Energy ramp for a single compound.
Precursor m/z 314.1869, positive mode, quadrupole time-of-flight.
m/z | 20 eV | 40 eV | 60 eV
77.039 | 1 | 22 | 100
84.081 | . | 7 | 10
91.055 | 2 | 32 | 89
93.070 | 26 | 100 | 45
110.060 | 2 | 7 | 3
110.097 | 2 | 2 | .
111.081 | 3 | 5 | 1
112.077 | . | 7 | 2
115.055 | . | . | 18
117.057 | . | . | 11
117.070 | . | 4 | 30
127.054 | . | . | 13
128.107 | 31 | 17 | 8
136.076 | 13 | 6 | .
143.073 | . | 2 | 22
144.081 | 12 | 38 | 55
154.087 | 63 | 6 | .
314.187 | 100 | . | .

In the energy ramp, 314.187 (C18H24N3O2+) starts as the base peak and 77.039 (C6H5+) ends as it.
adduct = [M+H]+
fragments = 154.087 C8H12NO2+, 144.081 C10H10N+, 143.073 C10H9N+, 136.076 C8H10NO+, 128.107 C7H14NO+, 127.054 C10H7+, 117.057 C8H7N+, 115.055 C9H7+
formula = C18H23N3O2
smiles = O=C(NCCc1ccc2[nH]ccc2c1)N1C2CCC1CC(O)C2
